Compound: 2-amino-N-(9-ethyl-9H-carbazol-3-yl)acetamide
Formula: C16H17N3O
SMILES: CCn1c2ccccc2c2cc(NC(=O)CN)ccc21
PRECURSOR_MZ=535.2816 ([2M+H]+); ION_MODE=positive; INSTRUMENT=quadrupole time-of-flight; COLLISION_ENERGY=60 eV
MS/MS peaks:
182.0860 19
194.0962 4
210.1177 3
211.1244 100
212.1205 10
212.1335 6
221.1062 7
